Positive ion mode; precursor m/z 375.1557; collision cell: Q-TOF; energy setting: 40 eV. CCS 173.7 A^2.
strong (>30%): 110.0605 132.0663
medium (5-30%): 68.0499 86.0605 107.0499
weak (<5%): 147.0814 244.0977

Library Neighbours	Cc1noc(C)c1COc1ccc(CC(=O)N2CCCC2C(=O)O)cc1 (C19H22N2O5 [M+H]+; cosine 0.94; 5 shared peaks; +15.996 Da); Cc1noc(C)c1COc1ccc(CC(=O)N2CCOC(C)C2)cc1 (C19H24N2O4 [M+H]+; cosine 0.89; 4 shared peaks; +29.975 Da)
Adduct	[M+H]+
Neutral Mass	374.1478
Candidate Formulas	C16H23FN2O7 (-1.4 ppm), C19H22N2O6 (+1.7 ppm), C12H25ClF2N6OS (+4.6 ppm), C14H26ClF3N4S (-9.2 ppm), C15H24FN4O4P (-9.3 ppm); 104 CHNOPSFCl formulas within 10 ppm
Formula	C19H22N2O6
Fragments	132.0663 C5H10NO3+; 110.0605 C6H8NO+; 107.0499 C7H7O+; 86.0605 C4H8NO+; 68.0499 C4H6N+
Diagnostic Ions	107.0499 = hydroxybenzyl
Smiles	Cc1noc(C)c1COc1ccc(CC(=O)N2CCOC(C(=O)O)C2)cc1
